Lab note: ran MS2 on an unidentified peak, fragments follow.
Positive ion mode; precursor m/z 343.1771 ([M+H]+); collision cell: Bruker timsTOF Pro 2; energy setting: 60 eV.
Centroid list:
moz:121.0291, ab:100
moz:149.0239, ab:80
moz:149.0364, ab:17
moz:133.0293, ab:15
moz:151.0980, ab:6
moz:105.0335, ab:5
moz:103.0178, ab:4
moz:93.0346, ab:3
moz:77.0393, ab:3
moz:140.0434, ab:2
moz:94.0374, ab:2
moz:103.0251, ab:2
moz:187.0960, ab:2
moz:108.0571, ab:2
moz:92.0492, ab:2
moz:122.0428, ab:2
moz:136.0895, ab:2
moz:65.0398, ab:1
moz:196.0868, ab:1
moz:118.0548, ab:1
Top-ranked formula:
C18H22N4O3
Molecular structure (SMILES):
CC(C)n1cnnc1C1CCCN(C(=O)c2cccc(C(=O)O)c2)C1
